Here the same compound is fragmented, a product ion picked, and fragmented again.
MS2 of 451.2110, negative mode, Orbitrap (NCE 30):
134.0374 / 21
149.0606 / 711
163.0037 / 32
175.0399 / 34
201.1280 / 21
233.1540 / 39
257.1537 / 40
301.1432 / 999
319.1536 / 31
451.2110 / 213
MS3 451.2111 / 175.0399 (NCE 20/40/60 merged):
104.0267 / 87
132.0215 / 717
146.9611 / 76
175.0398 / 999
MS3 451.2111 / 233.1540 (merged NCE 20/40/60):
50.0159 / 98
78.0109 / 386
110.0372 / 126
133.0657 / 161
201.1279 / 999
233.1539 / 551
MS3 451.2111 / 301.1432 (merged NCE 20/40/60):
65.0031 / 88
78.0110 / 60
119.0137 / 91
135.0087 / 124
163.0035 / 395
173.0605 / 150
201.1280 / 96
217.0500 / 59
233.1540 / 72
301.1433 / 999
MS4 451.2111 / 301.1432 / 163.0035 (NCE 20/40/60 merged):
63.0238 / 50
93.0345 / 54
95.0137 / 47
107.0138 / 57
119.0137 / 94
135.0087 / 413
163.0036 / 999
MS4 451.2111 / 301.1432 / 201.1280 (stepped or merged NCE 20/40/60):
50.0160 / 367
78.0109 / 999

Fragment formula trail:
C27H31O6-, minus C17H24O3 gives C10H7O3-
C27H31O6-, minus C12H10O4 gives C15H21O2-
C27H31O6-, minus C9H10O2 gives C18H21O4-, minus C10H18 gives C8H3O4-
C27H31O6-, minus C9H10O2 gives C18H21O4-, minus C4H4O3 gives C14H17O-
1. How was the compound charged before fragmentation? [M-H]-
2. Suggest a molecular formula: C27H32O6
3. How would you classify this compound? Flavonoids / Flavans
4. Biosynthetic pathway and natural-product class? Shikimates and Phenylpropanoids; Flavonoids; Flavanones
5. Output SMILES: C=C(C)C(CC=C(C)C)Cc1c(O)cc(OC)c2c1OC(c1ccc(O)cc1OC)CC2=O
6. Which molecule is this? (2S)-2'-methoxykurarinone
